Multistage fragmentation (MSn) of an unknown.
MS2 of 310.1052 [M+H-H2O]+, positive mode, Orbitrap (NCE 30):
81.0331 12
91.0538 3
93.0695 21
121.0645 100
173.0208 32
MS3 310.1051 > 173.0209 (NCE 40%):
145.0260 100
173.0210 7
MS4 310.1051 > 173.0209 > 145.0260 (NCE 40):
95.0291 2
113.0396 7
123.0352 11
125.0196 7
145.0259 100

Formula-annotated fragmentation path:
C16H15F3NO2+ -(C8H11NO)-> C8H4F3O+ -(CO)-> C7H4F3+
Q: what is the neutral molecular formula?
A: C16H16F3NO3
Q: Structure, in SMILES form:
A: CC(O)(CNC(=O)c1ccccc1C(F)(F)F)Cc1ccco1
